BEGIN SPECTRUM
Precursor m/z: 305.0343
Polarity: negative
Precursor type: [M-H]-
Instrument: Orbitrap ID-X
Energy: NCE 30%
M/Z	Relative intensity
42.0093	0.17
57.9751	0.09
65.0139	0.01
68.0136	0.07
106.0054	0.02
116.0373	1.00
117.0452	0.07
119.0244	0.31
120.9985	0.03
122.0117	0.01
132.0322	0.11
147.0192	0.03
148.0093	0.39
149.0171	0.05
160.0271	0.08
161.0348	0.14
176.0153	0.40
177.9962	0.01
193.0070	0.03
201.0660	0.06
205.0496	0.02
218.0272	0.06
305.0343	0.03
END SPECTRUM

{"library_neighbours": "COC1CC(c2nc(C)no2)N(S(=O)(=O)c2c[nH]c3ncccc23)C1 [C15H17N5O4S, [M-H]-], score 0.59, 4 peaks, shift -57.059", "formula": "C12H10N4O4S", "smiles": "c1cc(C(=O)O)ccc1-n1nnnc1SC1CCOC1=O"}
